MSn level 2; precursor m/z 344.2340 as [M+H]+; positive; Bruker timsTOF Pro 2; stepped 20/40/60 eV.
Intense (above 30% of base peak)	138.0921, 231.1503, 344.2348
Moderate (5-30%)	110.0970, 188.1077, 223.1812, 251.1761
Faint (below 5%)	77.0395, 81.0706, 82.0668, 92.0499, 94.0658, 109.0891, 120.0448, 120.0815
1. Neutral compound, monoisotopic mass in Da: 343.2260
2. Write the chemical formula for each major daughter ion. 251.1761 C14H23N2O2+, 231.1503 C14H19N2O+, 138.0921 C8H12NO+
3. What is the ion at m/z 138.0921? C8H12NO+
4. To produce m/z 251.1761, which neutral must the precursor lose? C6H7N
5. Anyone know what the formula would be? C20H29N3O2
6. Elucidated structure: CC(C(=O)NC1CCCC1)N1CCC(C(=O)Nc2ccccc2)CC1
